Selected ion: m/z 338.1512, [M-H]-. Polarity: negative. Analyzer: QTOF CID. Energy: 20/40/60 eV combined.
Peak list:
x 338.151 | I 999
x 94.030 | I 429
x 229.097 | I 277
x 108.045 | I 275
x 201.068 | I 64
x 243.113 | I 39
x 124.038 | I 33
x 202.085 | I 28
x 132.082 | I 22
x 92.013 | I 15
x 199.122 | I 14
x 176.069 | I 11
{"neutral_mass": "339.1583", "precursor_ion": "C19H20N3O3-", "formula": "C19H21N3O3", "rdbe": "11", "smiles": "Cc1ccc(N2CCCC(NC(=O)Cn3ccccc3=O)C2=O)cc1"}
